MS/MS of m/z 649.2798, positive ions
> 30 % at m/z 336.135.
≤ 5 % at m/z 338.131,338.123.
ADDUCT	[2M+Na]+
FORMULA	C14H23N3O3S
PRECURSOR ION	C28H46N6NaO6S2+
FRAGMENTS	336.135 C14H23N3NaO3S+
RDBE	5
INSTRUMENT	Bruker timsTOF Pro 2
COLLISION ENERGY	20/40/60 eV combined
CCS	243.6
